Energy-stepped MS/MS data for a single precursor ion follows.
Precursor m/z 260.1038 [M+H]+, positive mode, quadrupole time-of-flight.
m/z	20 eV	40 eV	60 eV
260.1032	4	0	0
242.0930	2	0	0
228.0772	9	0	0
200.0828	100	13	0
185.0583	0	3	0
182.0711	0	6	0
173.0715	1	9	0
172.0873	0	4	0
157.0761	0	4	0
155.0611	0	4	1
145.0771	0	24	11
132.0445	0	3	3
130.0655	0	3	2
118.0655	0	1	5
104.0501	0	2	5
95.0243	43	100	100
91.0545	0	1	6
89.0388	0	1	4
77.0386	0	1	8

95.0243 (C4H3N2O+) becomes the base peak at high energy, while 200.0828 (C11H10N3O+) holds that role at low energy.
Question: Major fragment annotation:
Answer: 200.0828 C11H10N3O+; 95.0243 C4H3N2O+
Question: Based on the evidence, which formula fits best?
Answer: C13H13N3O3
Question: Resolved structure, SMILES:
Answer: COC(=O)Cc1cccc(NC(=O)c2cc[nH]n2)c1
